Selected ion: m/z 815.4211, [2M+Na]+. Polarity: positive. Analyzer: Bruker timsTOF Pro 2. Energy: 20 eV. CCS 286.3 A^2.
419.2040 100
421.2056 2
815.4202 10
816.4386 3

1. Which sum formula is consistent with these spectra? C22H28N4O3
